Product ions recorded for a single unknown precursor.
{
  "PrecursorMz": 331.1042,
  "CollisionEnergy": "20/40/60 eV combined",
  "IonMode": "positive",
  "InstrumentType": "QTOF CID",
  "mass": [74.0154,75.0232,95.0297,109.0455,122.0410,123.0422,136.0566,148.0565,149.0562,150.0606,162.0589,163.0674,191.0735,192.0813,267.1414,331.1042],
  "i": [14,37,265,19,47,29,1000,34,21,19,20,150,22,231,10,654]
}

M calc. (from [M+H]+): 331.1042 - 1.0073 = 330.0969 Da
Elemental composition C13H16F2N4O2S (+2.2 ppm, RDBE 7), picked from 73 formulas within 10 ppm.
Proposed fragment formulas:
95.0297 C6H4F+, loss of C7H13FN4O2S
75.0232 C6H3+, loss of C7H14F2N4O2S
Assigned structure Cc1c(NS(=O)(=O)CCCCF)nnn1-c1ccc(F)cc1; molecular formula C13H16F2N4O2S.
